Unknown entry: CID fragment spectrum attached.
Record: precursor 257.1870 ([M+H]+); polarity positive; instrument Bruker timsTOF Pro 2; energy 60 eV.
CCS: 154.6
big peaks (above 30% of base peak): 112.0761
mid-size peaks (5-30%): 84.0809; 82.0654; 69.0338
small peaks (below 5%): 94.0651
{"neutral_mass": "256.1787", "precursor_ion": "C13H25N2O3+", "fragments": "112.0761 C6H10NO+, 84.0809 C5H10N+, 82.0654 C5H8N+, 69.0338 C4H5O+", "formula": "C13H24N2O3", "rdbe": "3", "groups": "lactam, methoxy, tertiary amine, pyrrolidine", "smiles": "COCC1CC(OC)CN1CCN1CCCC1=O"}
